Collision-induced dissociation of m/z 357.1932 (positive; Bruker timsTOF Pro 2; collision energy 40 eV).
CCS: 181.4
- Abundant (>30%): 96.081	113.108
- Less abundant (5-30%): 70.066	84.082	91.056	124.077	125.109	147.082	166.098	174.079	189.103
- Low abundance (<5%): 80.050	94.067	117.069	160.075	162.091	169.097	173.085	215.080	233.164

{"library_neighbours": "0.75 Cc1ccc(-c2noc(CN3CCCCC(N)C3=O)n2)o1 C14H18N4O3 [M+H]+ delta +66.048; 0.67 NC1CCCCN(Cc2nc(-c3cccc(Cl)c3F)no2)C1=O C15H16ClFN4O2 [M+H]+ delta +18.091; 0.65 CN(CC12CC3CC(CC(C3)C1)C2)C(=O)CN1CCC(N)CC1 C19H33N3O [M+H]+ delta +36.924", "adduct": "[M+H]+", "candidate_formulas": "C17H29N2O4P (-1.6 ppm), C18H32Cl2F2 (+2.8 ppm), C19H24N4O3 (+3.0 ppm), C13H26F2N4O5 (-3.4 ppm), C16H25F5N2O (-7.8 ppm); 50 CHNOPSFCl formulas within 10 ppm", "formula": "C19H24N4O3", "precursor_ion": "C19H25N4O3+", "smiles": "COc1cccc(C2(c3noc(CN4CCCCC(N)C4=O)n3)CC2)c1"}
